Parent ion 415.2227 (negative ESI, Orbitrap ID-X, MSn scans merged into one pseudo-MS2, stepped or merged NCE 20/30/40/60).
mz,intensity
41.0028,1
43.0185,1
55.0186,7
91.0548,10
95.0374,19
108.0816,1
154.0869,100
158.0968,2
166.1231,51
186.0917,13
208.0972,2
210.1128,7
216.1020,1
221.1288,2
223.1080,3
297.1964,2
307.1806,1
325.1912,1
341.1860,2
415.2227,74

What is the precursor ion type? [M-H]-. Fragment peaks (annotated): 166.1231 C10H16NO-; 154.0869 C8H12NO2-; 95.0374 C5H5NO-. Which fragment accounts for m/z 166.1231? C10H16NO-. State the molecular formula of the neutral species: C23H32N2O5. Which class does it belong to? Amino acids, peptides, and analogues. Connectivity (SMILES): CCOC(=O)C(CCc1ccccc1)NC(C)C(=O)N1C(C(=O)O)CC2CCCC21. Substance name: Ramipril (Altace).
